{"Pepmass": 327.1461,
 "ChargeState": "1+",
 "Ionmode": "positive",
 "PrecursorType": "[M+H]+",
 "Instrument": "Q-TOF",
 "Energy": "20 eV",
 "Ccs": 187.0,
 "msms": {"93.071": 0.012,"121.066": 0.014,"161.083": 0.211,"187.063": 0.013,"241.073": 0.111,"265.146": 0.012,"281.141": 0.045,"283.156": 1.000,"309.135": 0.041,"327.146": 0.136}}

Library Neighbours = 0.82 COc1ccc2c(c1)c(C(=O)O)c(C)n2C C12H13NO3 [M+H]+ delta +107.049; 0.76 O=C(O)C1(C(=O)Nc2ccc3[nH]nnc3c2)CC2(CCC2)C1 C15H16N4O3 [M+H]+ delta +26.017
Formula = C17H18N4O3
Fragments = 283.156 C16H19N4O+; 241.073 C12H9N4O2+; 161.083 C8H9N4+
Neutral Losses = CO2 (carbon dioxide) to 283.156
Smiles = O=C(O)C1(C(=O)Nc2cccc(-c3nnc[nH]3)c2)CC2(CCC2)C1
